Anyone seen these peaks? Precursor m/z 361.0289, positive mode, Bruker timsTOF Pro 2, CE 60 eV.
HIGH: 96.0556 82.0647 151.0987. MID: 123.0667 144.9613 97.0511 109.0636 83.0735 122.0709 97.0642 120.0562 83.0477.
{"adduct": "[M+H]+", "formula": "C13H14Cl2N4O2S", "smiles": "O=S(=O)(c1cc(Cl)cc(Cl)c1)N1CCCC(c2nnc[nH]2)C1", "name": "1-(3,5-dichlorobenzenesulfonyl)-3-(4H-1,2,4-triazol-3-yl)piperidine"}
